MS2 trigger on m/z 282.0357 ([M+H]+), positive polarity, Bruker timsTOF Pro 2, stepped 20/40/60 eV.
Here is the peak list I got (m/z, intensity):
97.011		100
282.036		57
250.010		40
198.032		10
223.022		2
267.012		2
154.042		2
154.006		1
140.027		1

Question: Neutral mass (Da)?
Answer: 281.0277
Question: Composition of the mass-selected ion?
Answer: C13H13ClNO2S+
Question: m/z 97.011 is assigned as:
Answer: C5H5S+
Question: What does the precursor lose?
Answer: CH4O (methanol) to 250.010
Question: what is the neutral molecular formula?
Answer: C13H12ClNO2S
Question: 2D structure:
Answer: COC(=O)c1ccc(NCc2ccsc2)cc1Cl
